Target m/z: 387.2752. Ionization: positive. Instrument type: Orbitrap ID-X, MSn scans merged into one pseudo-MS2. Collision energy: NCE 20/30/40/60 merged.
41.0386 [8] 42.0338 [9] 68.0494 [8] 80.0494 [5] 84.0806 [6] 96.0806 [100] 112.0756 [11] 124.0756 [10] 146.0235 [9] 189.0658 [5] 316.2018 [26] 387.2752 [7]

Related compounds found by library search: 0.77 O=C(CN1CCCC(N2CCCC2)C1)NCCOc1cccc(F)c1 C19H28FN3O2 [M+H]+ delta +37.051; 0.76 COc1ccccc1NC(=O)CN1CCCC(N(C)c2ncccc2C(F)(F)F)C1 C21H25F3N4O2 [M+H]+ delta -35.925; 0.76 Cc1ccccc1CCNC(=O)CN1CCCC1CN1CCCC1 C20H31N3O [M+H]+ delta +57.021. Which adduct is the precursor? [M+H]+. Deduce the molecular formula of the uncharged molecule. C22H34N4O2. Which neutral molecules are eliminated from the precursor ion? C4H9N (pyrrolidine) to 316.2018. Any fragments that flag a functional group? 84.0806 = tetrahydropyridinium (piperidine type). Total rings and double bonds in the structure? 8. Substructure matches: amide, tertiary amine, benzene ring, piperidine, pyrrolidine. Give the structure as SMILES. O=C(c1cccc(NC(=O)CN2CCCC(N3CCCC3)C2)c1)N(CC)CC.
